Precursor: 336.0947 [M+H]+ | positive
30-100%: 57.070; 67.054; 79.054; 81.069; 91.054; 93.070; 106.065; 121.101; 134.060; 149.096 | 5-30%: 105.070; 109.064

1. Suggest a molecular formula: C17H22BrNO
2. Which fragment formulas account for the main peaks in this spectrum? 121.101 C9H13+; 93.070 C7H9+; 81.069 C6H9+
3. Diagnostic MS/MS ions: 57.070 = butyl cation
4. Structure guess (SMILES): Cc1cccc(NC(=O)C23CCC(C)(C2Br)C3(C)C)c1
5. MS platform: Orbitrap ID-X
6. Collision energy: 60% (normalized)
